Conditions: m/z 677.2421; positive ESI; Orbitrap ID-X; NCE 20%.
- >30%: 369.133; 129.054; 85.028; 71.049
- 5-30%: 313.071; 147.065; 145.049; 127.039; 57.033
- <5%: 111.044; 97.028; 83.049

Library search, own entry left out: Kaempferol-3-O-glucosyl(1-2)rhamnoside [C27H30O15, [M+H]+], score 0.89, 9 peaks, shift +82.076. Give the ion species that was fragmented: [M+H]+. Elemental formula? C33H40O15. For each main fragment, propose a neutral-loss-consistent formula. 369.133 C21H21O6+; 129.054 C6H9O3+; 85.028 C4H5O2+. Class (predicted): Flavonoids / Flavonoid glycosides. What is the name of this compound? Sagittatoside A. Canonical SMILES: COc1ccc(-c2oc3c(CC=C(C)C)c(O)cc(O)c3c(=O)c2OC2OC(C)C(O)C(O)C2OC2OC(CO)C(O)C(O)C2O)cc1. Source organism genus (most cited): Epimedium.
